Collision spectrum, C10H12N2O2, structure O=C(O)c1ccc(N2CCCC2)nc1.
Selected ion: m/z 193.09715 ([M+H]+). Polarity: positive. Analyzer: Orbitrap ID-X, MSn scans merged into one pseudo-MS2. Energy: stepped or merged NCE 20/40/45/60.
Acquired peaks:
ion at 193.09724, 100.0 [C10H13N2O2+]
ion at 191.08156, 6.0
ion at 151.05016, 28.6 [C7H7N2O2+]
ion at 133.03966, 7.5 [C7H5N2O+]
ion at 78.03375, 5.2 [C5H4N+]
ion at 55.05423, 3.2 [C4H7+]
ion at 51.02290, 3.3 [C4H3+]
